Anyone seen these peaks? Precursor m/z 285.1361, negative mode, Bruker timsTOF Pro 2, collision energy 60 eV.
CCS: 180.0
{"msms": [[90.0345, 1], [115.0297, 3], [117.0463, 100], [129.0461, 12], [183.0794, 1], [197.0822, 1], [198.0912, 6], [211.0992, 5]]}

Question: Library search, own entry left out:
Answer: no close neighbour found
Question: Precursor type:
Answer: [M-H]-
Question: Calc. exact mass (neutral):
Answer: 286.1430
Question: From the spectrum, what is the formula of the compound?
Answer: C15H18N4O2
Question: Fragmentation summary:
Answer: 211.0992 C12H11N4-; 129.0461 C8H5N2-
Question: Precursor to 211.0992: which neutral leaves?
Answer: C3H6O2
Question: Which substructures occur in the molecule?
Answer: ester, aniline nitrogen, benzene ring
Question: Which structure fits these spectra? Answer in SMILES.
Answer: CCOC(=O)CNc1ccc(-c2nc(C3CC3)n[nH]2)cc1
